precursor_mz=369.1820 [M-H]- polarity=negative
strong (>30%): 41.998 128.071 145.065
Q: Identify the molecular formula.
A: C21H26N2O4
Q: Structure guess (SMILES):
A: Cc1cc2occ(C(=O)NC3CC(N(CC(=O)O)CC4CC4)C3)c2cc1C
Q: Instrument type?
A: Orbitrap ID-X
Q: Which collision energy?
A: NCE 60
